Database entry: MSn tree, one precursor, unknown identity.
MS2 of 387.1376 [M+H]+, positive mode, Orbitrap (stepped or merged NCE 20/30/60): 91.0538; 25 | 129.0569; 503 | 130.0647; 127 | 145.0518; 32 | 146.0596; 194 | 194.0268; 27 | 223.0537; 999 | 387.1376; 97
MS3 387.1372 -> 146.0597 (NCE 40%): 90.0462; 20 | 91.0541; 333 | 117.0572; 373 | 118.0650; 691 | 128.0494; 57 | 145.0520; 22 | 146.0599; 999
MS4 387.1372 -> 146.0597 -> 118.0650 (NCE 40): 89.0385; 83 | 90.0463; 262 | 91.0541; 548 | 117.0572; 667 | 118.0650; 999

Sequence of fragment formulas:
C20H23N2O4S+ -(C11H15NO3S)-> C9H8NO+ -(CO)-> C8H8N+
formula	C20H22N2O4S
smiles	CCOc1ccc(C(CO)N(C)S(=O)(=O)c2cccc3cnccc23)cc1
